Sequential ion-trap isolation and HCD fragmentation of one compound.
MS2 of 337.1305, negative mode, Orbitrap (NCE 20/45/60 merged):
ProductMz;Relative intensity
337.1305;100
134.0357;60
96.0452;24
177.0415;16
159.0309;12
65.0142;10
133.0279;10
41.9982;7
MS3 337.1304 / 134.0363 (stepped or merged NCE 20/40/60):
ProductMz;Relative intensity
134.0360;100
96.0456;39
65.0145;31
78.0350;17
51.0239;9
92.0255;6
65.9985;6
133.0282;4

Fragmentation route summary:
C18H17N4O3-, minus C12H13NO2 gives C6H4N3O-
1. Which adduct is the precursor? [M-H]-
2. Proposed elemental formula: C18H18N4O3
3. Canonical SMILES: O=C(NCC1(C(O)c2ccccc2)CC1)c1c[nH]n2c(=O)ccnc12
